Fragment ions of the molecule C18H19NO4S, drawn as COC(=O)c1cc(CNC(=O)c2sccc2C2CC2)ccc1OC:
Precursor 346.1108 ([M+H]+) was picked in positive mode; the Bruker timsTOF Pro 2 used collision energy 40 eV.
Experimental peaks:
ABUNDANT (30-100%): 179.071 [C10H11O3+]
LESS ABUNDANT (5-30%): 133.029 [C8H5O2+] 149.060 [C9H9O2+]
LOW ABUNDANCE (0-5%): 123.028 [C7H7S+] 91.055 [C7H7+] 119.050 [C8H7O+] 105.035 [C7H5O+] 151.022 [C8H7OS+]
CCS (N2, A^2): 185.2
